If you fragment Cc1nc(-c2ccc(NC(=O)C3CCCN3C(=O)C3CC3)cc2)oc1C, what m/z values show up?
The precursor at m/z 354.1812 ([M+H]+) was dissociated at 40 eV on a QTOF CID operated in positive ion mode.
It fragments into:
    69.034|6
    70.065|100
    138.092|27
    189.103|19
    257.127|2
Collision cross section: 195.9
